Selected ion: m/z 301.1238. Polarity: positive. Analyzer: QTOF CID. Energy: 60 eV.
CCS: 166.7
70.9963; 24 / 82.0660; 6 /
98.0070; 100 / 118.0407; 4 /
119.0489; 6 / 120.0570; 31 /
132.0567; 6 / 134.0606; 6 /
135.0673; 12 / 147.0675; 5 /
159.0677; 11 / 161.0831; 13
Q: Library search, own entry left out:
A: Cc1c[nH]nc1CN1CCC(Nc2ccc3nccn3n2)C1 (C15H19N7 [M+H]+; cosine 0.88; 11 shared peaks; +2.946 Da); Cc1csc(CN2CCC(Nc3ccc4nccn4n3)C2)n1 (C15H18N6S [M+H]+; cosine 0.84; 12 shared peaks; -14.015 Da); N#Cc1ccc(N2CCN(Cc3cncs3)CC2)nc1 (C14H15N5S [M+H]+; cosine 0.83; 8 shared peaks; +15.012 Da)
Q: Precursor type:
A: [M+H]+
Q: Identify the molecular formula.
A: C14H16N6S
Q: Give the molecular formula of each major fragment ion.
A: 161.0831 C8H9N4+; 159.0677 C8H7N4+; 135.0673 C6H7N4+; 132.0567 C7H6N3+; 120.0570 C6H6N3+; 119.0489 C6H5N3+; 98.0070 C4H4NS+; 82.0660 C5H8N+
Q: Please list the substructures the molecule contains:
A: tertiary amine; pyrrolidine; imidazole; thiazole
Q: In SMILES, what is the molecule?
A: c1cn2nc(NC3CCN(Cc4cscn4)C3)ccc2n1
